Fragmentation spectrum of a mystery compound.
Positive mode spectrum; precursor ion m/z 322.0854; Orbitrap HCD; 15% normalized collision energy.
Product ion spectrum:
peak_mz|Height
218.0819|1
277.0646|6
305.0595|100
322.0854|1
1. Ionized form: [M+H]+
2. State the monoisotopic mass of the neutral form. 321.0783
3. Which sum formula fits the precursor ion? C14H16N3O4S+
4. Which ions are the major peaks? 305.0595 C14H13N2O4S+; 277.0646 C13H13N2O3S+
5. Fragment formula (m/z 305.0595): C14H13N2O4S+
6. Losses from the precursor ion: H3N (ammonia) to 305.0595; CH3NO (formamide (or NH3 + CO)) to 277.0646
7. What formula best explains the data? C14H15N3O4S
8. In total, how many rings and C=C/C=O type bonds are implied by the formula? 9
9. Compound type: Pyrimidines and pyrimidine derivatives
10. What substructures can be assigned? amide; methoxy; benzene ring; pyrimidine
11. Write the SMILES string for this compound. COc1ccc(OC)c(-c2cc(=O)[nH]c(=S)n2CC(N)=O)c1
